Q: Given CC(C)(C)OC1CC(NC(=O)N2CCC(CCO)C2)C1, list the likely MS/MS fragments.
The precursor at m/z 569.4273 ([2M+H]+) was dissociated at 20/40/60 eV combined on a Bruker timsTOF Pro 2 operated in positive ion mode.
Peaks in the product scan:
BIG PEAKS (>30%): [285.2183 [C15H29N2O3+]]
MID-SIZE PEAKS (5-30%): [116.1078 [C6H14NO+]]
SMALL PEAKS (<5%): [99.0813 [C6H11O+],142.0869 [C7H12NO2+]]
CCS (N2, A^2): 254.5
